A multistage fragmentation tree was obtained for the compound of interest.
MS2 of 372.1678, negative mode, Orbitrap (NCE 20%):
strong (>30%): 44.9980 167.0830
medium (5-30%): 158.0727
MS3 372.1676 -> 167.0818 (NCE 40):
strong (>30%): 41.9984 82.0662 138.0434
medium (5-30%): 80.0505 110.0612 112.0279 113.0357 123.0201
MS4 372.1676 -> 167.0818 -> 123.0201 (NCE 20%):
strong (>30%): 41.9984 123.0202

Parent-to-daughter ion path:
C18H22N5O4- -(C10H11N3O2)-> C8H11N2O2- -(C3H8)-> C5H3N2O2-
Precursor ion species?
[M+HCOO]-
What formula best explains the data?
C17H21N5O2
Structural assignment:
CNC(=O)C1CCCCN1C(=O)Cn1cnc(-c2ccccc2)n1
